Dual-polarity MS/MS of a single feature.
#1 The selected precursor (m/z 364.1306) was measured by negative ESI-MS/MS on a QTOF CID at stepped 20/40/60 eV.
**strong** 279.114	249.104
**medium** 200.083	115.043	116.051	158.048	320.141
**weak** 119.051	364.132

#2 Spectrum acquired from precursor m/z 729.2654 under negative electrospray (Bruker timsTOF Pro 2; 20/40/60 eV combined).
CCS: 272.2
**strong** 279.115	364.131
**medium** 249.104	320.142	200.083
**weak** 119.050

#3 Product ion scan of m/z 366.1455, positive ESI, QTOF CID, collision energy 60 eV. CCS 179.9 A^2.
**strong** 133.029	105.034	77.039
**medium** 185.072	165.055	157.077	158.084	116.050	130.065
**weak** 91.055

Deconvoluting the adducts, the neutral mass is 365.1379 from 364.1306 as [M-H]-; 365.1363 from 729.2654 as [2M-H]-; 365.1382 from 366.1455 as [M+H]+.
Molecular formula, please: C20H19N3O4. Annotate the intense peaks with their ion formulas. from the [M+H]+ precursor, 185.072 C11H9N2O+; 165.055 C9H9O3+; 133.029 C8H5O2+; 105.034 C7H5O+; 77.039 C6H5+. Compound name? 2-methoxy-5-({[4-(5-methyl-1H-pyrazol-1-yl)phenyl]formamido}methyl)benzoic acid. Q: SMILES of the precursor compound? COc1ccc(CNC(=O)c2ccc(-n3nccc3C)cc2)cc1C(=O)O.
